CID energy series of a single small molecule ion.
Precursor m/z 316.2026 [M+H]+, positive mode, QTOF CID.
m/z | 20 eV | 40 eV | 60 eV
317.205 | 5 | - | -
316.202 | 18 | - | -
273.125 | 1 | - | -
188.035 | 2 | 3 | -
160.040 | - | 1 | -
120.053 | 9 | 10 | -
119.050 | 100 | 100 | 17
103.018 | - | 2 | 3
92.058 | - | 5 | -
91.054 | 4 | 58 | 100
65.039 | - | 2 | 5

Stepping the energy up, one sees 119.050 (C8H7O+) lose its lead to 91.054 (C7H7+).
Question: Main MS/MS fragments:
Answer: 119.050 C8H7O+; 91.054 C7H7+
Question: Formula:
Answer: C18H25N3O2
Question: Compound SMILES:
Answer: Cc1ccccc1C(=O)N1CCN2C(=O)N(CC(C)C)CC2C1
